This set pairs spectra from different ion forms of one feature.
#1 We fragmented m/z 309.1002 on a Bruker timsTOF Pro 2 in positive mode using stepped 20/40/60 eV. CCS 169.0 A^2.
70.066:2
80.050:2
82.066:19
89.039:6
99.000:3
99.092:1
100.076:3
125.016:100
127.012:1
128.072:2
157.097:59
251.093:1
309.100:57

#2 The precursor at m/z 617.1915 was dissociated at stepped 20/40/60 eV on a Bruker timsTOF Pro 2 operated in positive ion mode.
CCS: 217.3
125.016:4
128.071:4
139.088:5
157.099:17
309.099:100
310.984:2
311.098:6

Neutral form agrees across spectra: 308.0929 from 309.1002 as [M+H]+, 308.0921 from 617.1915 as [2M+H]+.
1. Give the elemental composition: C15H17ClN2O3
2. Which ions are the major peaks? from the [2M+H]+ precursor, 309.099 C15H18ClN2O3+; 157.099 C7H13N2O2+; 139.088 C7H11N2O+; 128.071 C6H10NO2+; 125.016 C7H6Cl+
3. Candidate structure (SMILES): O=C1COC2CCN(C(=O)Cc3ccccc3Cl)CC2N1
